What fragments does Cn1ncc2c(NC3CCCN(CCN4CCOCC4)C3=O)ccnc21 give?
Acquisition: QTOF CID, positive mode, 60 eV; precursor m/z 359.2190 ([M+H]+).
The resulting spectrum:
> 70.0654;13% <C4H8N+>
> 84.0812;16% <C5H10N+>
> 114.0920;70% <C6H12NO+>
> 124.0761;43% <C7H10NO+>
> 125.0838;16%
> 132.0562;31% <C7H6N3+>
> 133.0632;24%
> 149.0828;30% <C7H9N4+>
> 159.0673;21% <C8H7N4+>
> 161.0850;19% <C8H9N4+>
> 175.0621;52% <C8H7N4O+>
> 185.0833;18% <C10H9N4+>
> 186.0906;28%
> 187.0975;15% <C10H11N4+>
> 201.1136;100% <C11H13N4+>
> 242.1411;19% <C13H16N5+>
CCS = 191.2
